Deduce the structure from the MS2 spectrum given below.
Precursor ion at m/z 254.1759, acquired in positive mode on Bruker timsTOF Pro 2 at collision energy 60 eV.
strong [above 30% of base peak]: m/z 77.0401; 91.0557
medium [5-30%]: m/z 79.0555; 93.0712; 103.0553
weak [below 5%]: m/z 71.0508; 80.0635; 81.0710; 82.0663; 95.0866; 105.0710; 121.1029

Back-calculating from [M+H]+, 254.1759 - 1.0073 yields a neutral mass of 253.1686 Da.
Taking C14H23NO3 from the 8 candidates at 10 ppm (+3.3 ppm error, RDBE 4).
The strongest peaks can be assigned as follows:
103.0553 C8H7+, loss of C6H17NO3
93.0712 C7H9+, loss of C7H15NO3
91.0557 C7H7+, loss of C7H17NO3
79.0555 C6H7+, loss of C8H17NO3
77.0401 C6H5+, loss of C8H19NO3
It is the C14H23NO3 compound drawn as O1CCC(C(=O)N2CCC23CCC(CO)CC3)C1.
